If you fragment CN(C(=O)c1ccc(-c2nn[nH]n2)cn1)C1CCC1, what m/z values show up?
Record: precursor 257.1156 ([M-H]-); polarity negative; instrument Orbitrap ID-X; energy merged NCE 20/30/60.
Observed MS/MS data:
88.019 100; 89.003 87; 89.026 75; 90.034 999; 116.014 769; 173.072 456; 201.103 845; 229.110 543; 257.117 242
